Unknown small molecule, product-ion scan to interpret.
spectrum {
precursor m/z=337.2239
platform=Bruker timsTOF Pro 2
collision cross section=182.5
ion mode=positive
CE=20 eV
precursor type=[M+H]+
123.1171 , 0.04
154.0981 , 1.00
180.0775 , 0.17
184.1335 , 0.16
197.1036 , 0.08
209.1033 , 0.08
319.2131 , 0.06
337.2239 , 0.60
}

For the [M+H]+ case the neutral comes to 337.2239 - 1.0073 = 336.2166 Da.
Exam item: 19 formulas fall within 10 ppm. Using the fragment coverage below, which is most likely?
C10H28N10OS -0.6 ppm, 100%
C17H28N4O3 +1.4 ppm, 100%
C13H24N10O +9.4 ppm, 100%
C17H28N4O3 and C13H24N10O tie on the fragments. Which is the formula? C17H28N4O3 (+1.4 ppm, RDBE 6).
My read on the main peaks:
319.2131 C17H27N4O2+, loss of water (H2O)
209.1033 C9H13N4O2+, loss of C8H16O
197.1036 C8H13N4O2+, loss of C9H16O
184.1335 C10H18NO2+, loss of C7H11N3O
180.0775 C8H10N3O2+, loss of C9H19NO
154.0981 C7H12N3O+, loss of C10H17NO2
123.1171 C9H15+, loss of C8H14N4O3
Interpreted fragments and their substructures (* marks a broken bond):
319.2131 *CCC(CNC(=O)N1CCC(c2nc(C)no2)C1)CC(*)C(C)C
209.1033 *CNC(=O)N1CCC(c2nc(C)no2)C1
197.1036 *NC(=O)N1CCC(c2nc(C)no2)C1
184.1335 *C(=O)NCC1CCOC(C(C)C)C1
Confirmed: Cc1noc(C2CCN(C(=O)NCC3CCOC(C(C)C)C3)C2)n1 (C17H28N4O3).
